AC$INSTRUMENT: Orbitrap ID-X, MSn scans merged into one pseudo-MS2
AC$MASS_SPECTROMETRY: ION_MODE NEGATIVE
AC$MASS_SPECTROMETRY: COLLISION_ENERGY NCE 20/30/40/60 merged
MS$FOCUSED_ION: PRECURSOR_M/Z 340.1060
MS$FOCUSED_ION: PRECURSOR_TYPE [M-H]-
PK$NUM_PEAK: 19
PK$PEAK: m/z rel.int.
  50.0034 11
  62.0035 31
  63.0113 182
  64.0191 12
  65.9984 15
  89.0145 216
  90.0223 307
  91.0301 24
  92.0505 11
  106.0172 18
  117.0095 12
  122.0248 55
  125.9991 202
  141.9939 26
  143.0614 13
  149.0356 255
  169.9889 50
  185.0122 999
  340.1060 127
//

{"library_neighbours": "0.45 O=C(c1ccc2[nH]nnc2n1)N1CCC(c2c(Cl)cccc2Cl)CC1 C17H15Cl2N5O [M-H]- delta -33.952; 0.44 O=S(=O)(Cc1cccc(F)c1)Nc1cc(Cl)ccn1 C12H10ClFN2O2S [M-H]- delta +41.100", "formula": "C15H20ClN3O4", "smiles": "COC(=O)c1ncc(NC(=O)NCC2CCCC(C)O2)cc1Cl"}
